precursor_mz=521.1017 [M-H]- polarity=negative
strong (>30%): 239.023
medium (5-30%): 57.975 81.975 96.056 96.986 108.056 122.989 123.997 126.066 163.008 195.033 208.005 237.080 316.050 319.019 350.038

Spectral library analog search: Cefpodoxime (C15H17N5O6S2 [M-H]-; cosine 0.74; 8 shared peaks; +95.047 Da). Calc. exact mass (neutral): 522.1104. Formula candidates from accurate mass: C24H28Cl2N4OS2 (+1.6 ppm), C21H26Cl2F6N2S (-1.6 ppm), C19H22N8O6S2 (-2.7 ppm), C15H24F6N2O9S (-3.2 ppm); 323 CHNOPSFCl formulas within 5 ppm. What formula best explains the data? C19H22N8O6S2. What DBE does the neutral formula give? 13. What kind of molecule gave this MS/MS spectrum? Beta lactams. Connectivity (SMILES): CON=C(C(=O)NC1C(=O)N2C(C(=O)O)=C(Cn3ccc(=N)n3CCO)CSC12)c1csc(N)n1. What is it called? cefoselisum. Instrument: Orbitrap ID-X. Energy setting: NCE 15/20/60 merged.
